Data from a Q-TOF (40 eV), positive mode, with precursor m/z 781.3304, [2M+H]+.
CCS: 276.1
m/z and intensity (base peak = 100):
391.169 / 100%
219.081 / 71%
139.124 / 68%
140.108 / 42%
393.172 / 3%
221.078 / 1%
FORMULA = C20H26N2O4S
FRAGMENTS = 140.108 C8H14NO+; 139.124 C8H15N2+
SMILES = CCOc1ccc(S(=O)(=O)NCC(C)N2CCCCC2=O)c2ccccc12
